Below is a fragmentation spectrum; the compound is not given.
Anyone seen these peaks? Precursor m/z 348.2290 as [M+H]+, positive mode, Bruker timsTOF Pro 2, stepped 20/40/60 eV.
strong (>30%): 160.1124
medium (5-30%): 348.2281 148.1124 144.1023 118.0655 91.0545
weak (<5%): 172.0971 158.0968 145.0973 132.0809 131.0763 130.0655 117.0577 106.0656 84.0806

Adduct [M+H]+ -> M = 348.2290 - 1.0073 = 347.2217 Da
My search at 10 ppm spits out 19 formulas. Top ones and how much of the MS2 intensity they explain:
C19H29N3O3 +2.4 ppm, 99%
C17H26FN7 -4.7 ppm, 87%
C24H29NO -9.2 ppm, 87%
m/z 144.1023 fits C7H14NO2+ from C19H29N3O3 but has no sub-formula in C17H26FN7.
Top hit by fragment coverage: C19H29N3O3 [+2.4 ppm, RDBE 7]
So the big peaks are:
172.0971 C8H14NO3+, loss of C11H16N2
160.1124 C11H14N+, loss of C8H16N2O3
158.0968 C11H12N+, loss of C8H18N2O3
148.1124 C10H14N+, loss of C9H16N2O3
144.1023 C7H14NO2+, loss of C12H16N2O
118.0655 C8H8N+, loss of C11H22N2O3
91.0545 C7H7+, loss of C12H23N3O3; benzyl/tropylium
Matched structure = (2S)-2-(2-methoxyacetamido)-3-methyl-N-{[2-(pyrrolidin-1-yl)phenyl]methyl}butanamide, C19H29N3O3, COCC(=O)NC(C(=O)NCc1ccccc1N1CCCC1)C(C)C
